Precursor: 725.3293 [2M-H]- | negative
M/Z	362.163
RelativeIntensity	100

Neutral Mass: 363.1695
Formula: C20H21N5O2
Rdbe: 13
Instrument: Bruker timsTOF Pro 2
Collision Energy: 20 eV
Ccs: 257.4
